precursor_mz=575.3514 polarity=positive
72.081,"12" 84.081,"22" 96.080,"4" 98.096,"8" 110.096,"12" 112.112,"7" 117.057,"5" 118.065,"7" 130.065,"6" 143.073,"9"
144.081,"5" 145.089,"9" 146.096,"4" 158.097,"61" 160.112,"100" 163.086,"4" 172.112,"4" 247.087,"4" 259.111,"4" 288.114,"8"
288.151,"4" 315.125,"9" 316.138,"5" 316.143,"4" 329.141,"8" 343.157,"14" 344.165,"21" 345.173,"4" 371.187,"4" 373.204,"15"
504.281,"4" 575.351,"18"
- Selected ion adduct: [M+H]+
- Anyone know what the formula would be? C36H42N6O
- Is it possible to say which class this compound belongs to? Biphenyls and derivatives
- Report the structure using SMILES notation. Cc1cn(CCN2CCN(c3ccccc3-c3cc(C#N)cc(C(=O)NCCCN4CCCC4)c3)CC2)c2ccccc12
- Instrument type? Orbitrap ID-X
- Energy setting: stepped or merged NCE 20/45/60
